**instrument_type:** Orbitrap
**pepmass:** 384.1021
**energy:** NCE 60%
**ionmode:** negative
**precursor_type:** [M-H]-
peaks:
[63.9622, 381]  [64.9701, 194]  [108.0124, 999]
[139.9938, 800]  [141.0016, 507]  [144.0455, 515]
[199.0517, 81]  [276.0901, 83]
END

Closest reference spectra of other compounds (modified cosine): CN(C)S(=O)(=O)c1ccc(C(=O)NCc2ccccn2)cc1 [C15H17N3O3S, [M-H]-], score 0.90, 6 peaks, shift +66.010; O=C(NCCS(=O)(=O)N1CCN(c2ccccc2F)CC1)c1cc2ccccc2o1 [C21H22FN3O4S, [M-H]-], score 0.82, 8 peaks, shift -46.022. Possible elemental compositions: C9H23ClF2N5O5P (+0.1 ppm), C19H19N3O4S (-0.7 ppm), C13H20N7O3PS (+2.0 ppm), C13H21ClF5NO4 (+3.8 ppm), C20H20NO5P (+3.8 ppm); 72 CHNOPSFCl formulas within 5 ppm. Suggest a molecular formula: C19H19N3O4S. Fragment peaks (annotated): 276.0901 C17H12N2O2-, 199.0517 C11H7N2O2-, 144.0455 C9H6NO-, 141.0016 C6H5O2S-, 139.9938 C6H4O2S-, 108.0124 C2H6NO2S-, 64.9701 HO2S-, 63.9622 O2S-. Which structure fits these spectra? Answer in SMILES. CN(C)S(=O)(=O)c1ccc(C(=O)NCc2ccnc(-c3ccco3)c2)cc1.
